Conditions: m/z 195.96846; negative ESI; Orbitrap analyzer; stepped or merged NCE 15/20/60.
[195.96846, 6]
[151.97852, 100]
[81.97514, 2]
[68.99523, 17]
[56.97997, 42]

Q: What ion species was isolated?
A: [M-H]-
Q: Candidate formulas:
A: C5H2F3NO2S (-0.5 ppm), C4H5Cl2N3O2 (-0.7 ppm)
Q: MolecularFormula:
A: C5H2F3NO2S
Q: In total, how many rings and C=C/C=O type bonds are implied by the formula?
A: 4
Q: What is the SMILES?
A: O=C(O)c1csc(C(F)(F)F)n1
